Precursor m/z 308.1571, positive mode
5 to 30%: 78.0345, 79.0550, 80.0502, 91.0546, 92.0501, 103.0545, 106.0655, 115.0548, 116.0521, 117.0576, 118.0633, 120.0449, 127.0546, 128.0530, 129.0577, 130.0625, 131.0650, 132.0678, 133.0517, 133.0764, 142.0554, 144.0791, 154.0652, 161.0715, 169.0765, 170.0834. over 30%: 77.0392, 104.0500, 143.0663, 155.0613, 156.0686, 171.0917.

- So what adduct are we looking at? [M+H]+
- What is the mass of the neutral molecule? 307.1496
- Which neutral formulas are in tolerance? C16H19F2N3O (+0.7 ppm), C18H23ClFN (-1.6 ppm), C13H20F3N3O2 (-3.1 ppm), C9H16F3N9 (+5.7 ppm); 21 CHNOPSFCl formulas within 10 ppm
- What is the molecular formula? C16H19F2N3O
- Annotate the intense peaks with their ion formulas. 171.0917 C11H11N2+; 170.0834 C11H10N2+; 169.0765 C11H9N2+; 156.0686 C10H8N2+; 133.0764 C8H9N2+
- What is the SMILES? Cc1c(C(=O)NCCC(C)(F)F)ccc2cnc(C3CC3)n12
- What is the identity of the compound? 3-cyclopropyl-N-(3,3-difluorobutyl)-5-methylimidazo[1,5-a]pyridine-6-carboxamide
- MS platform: Bruker timsTOF Pro 2
- CE: 60 eV
- Collision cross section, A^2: 174.4
